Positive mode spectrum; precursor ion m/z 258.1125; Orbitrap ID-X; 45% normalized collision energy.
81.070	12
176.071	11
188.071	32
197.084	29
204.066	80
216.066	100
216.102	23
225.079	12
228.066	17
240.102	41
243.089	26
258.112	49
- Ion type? [M+H]+
- Monoisotopic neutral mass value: 257.1052
- Suggest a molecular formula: C15H15NO3
- Name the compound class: Quinolines and derivatives / Quinolones and derivatives
- Connectivity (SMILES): COc1ccc2[nH]c(=O)c3c(c2c1)OC(C)(C)C=C3
- Name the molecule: Haplamine
- Biological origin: Haplophyllum acutifolium, Haplophyllum villosum, Haplophyllum bucharicum
